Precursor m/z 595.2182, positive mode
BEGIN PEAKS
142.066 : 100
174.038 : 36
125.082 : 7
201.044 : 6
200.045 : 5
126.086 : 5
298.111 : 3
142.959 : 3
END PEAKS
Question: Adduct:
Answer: [2M+H]+
Question: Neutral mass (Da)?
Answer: 297.1048
Question: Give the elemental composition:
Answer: C15H15N5S
Question: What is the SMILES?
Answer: Nc1nnc(SCc2cnc3ccccc3c2)n1C1CC1
Question: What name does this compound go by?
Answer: 4-cyclopropyl-5-{[(quinolin-3-yl)methyl]sulfanyl}-4H-1,2,4-triazol-3-amine
Question: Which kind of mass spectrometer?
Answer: Bruker timsTOF Pro 2
Question: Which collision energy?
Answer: 60 eV
Question: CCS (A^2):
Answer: 228.7
